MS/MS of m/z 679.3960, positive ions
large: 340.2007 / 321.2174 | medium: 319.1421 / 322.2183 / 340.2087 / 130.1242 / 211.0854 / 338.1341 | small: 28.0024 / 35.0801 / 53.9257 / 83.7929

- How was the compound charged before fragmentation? [2M+H]+
- Give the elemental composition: C20H25N3O2
- Can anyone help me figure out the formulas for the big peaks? 340.2007 C20H26N3O2+, 211.0854 C13H11N2O+, 130.1242 C7H16NO+
- Functional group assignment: amide; methoxy; aniline nitrogen; benzene ring; pyridine; piperidine
- Structure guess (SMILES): c1cncc(CNc2ccccc2C(=O)N2CCCC(COC)C2)c1
- MS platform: Bruker timsTOF Pro 2
- Energy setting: stepped 20/40/60 eV
- CCS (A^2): 242.1
